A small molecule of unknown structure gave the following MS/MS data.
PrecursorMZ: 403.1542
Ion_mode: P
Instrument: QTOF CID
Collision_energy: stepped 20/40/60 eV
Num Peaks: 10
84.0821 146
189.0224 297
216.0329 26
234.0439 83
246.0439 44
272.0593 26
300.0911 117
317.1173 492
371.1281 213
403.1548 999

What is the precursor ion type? [M+H]+
Chemical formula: C20H23ClN4O3
What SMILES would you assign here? COCCC(=O)N1CCC(NC(=O)c2ccnc(-c3ccc(Cl)cc3)n2)CC1
